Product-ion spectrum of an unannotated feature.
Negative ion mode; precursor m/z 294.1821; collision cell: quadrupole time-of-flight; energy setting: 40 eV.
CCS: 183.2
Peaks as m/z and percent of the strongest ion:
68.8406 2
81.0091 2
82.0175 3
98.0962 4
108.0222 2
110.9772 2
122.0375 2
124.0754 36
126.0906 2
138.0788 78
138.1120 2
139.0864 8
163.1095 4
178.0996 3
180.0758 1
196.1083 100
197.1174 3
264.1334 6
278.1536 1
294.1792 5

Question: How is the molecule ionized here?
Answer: [M-H]-
Question: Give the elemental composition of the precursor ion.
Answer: C15H24N3O3-
Question: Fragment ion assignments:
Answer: 264.1334 C13H18N3O3-, 196.1083 C9H14N3O2-, 139.0864 C7H11N2O-, 138.0788 C7H10N2O-, 124.0754 C7H10NO-
Question: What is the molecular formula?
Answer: C15H25N3O3
Question: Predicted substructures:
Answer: urea; morpholine
Question: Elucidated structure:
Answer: C(C)(C)(C)c1cc(NC(=O)N2CCOC(C)(CC)C2)no1
